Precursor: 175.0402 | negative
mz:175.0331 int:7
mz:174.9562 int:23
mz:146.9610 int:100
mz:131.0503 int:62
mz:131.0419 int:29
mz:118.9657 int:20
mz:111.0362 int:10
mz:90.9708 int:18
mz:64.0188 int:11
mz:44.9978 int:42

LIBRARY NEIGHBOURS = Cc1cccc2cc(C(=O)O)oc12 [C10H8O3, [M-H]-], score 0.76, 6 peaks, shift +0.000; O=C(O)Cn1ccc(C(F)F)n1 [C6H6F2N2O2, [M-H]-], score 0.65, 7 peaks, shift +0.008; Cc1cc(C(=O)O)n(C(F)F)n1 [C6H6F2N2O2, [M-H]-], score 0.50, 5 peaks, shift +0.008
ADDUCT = [M-H]-
CANDIDATE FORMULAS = C10H8O3 (+0.8 ppm), C8H10F2S (+2.0 ppm)
FORMULA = C10H8O3
CLASS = Benzofurans
GROUPS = carboxylic acid; benzene ring; furan
SMILES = Cc1c(C(=O)O)oc2ccccc12
INSTRUMENT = Orbitrap ID-X
COLLISION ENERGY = stepped or merged NCE 15/20/60
